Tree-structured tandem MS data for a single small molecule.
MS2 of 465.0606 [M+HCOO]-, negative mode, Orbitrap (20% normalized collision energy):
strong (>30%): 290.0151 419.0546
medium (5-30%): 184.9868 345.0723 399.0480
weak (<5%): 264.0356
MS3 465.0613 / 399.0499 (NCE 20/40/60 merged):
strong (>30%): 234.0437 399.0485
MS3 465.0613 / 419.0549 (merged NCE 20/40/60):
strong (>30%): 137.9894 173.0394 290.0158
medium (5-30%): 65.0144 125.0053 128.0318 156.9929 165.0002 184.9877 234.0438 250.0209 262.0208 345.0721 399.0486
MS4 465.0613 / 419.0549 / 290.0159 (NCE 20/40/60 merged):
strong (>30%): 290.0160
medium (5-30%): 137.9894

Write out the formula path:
C20H16ClF2N4O3S-, minus CH2O2 gives C19H14ClF2N4OS-, minus C6H5F2N gives C13H9ClN3OS-
{"formula": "C19H15ClF2N4OS", "smiles": "n1cnc(SCC(=O)Nc2cc(F)ccc2F)cc1NCc1ccc(Cl)cc1"}
